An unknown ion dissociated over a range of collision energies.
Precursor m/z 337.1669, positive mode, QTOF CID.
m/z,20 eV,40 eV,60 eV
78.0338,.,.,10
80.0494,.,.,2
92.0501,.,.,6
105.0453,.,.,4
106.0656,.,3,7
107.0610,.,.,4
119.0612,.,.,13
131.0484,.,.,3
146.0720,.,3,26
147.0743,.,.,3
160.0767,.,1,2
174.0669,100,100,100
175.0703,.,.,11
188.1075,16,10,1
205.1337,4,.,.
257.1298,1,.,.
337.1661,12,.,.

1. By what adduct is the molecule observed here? [M+H]+
2. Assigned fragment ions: 174.0669 C9H8N3O+, 146.0720 C8H8N3+
3. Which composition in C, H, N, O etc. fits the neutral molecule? C19H20N4O2
4. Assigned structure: Cc1cc(C)n2ncc(C(=O)N3CCOC(c4ccccc4)C3)c2n1
